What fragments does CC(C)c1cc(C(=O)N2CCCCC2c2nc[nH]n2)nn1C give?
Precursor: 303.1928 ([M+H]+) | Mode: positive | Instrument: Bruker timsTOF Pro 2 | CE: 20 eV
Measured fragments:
LARGE (> 30 %): 303.1936, 151.0879
MEDIUM (5–30 %): 234.1606, 84.0814
SMALL (≤ 5 %): 220.1198
Collision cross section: 173.3
